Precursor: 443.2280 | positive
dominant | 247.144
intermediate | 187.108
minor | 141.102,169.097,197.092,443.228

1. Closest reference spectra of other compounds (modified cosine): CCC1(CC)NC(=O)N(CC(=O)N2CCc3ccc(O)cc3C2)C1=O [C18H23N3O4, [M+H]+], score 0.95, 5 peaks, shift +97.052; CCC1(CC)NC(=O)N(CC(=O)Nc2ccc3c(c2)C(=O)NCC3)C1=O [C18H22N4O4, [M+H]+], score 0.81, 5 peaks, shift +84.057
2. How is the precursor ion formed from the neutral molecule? [M+H]+
3. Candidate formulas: C15H34N6O7S (-0.6 ppm), C13H28F2N10O5 (-1.1 ppm), C16H27FN10O4 (+1.5 ppm), C23H30N4O5 (-2.0 ppm), C15H31FN6O8 (+4.5 ppm); 66 CHNOPSFCl formulas within 5 ppm
4. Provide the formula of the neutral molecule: C23H30N4O5
5. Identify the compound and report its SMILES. CCC1(CC)NC(=O)N(CC(=O)N2CC(C(=O)N3CCCCC3)Oc3ccccc32)C1=O
6. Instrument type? Orbitrap ID-X
7. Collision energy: NCE 20
